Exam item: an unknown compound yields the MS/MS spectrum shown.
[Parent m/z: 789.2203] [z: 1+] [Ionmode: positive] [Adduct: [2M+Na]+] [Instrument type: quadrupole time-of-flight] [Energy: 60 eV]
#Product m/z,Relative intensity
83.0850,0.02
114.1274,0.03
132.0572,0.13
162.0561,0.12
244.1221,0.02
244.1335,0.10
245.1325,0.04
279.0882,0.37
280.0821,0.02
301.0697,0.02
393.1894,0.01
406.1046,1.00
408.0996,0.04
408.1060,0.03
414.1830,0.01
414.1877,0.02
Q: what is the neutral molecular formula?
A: C16H21N3O6S
Q: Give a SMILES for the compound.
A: O=C(c1ccc2c(c1)OCO2)N1CCN(S(=O)(=O)N2CCOCC2)CC1
